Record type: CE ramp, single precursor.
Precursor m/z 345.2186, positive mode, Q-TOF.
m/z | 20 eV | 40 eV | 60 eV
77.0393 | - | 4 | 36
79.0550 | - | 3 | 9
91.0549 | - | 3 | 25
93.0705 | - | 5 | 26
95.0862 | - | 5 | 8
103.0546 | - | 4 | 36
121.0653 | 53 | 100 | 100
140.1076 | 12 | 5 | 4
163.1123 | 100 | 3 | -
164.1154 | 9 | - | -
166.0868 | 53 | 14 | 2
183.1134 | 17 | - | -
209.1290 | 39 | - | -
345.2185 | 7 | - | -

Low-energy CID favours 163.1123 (C11H15O+), whereas high-energy CID favours 121.0653 (C8H9O+).
ADDUCT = [M+H]+
FRAGMENTS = 209.1290 C11H17N2O2+, 183.1134 C9H15N2O2+, 166.0868 C9H12NO2+, 163.1123 C11H15O+, 140.1076 C8H14NO+, 121.0653 C8H9O+, 103.0546 C8H7+, 93.0705 C7H9+
FORMULA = C20H28N2O3
SMILES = CC(C)Oc1ccc(C(C)NC(=O)N2CC3C4CCC(O4)C3C2)cc1
NAME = N-{1-[4-(propan-2-yloxy)phenyl]ethyl}-10-oxa-4-azatricyclo[5.2.1.0,2,6]decane-4-carboxamide
